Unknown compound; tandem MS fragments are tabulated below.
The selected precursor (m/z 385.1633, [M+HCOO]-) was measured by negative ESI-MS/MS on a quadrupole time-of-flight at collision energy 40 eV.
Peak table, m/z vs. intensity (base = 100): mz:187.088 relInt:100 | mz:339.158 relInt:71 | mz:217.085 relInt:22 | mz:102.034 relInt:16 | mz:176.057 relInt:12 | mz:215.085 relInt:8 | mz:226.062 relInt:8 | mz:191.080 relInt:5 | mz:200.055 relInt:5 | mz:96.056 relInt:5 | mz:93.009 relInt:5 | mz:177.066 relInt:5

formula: C17H20N6O2
smiles: COc1ccc(Cn2cc(C(=O)NCc3nnc(C)n3C)cn2)cc1
name: N-[(4,5-dimethyl-4H-1,2,4-triazol-3-yl)methyl]-1-[(4-methoxyphenyl)methyl]-1H-pyrazole-4-carboxamide
